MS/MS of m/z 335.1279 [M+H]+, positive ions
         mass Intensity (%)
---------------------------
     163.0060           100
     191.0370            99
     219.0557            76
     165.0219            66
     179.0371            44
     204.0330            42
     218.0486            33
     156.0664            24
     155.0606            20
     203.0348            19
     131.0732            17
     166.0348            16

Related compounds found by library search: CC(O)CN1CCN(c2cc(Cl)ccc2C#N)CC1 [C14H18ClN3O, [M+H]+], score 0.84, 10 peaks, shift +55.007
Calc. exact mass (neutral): 334.1197
Formulas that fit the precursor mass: C10H23FN2O7S (-1.1 ppm), C16H19ClN4O2 (+2.9 ppm), C10H20F2N2O8 (+5.5 ppm); 77 CHNOPSFCl formulas within 10 ppm
Which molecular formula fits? C16H19ClN4O2
Label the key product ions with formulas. 204.0330 C10H7ClN3+, 191.0370 C10H8ClN2+, 179.0371 C9H8ClN2+, 165.0219 C8H6ClN2+, 163.0060 C8H4ClN2+
Inferred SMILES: N#Cc1c(Cl)cccc1N1CCN(C2(C(N)=O)CCOC2)CC1
MS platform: Bruker timsTOF Pro 2
Which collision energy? 60 eV
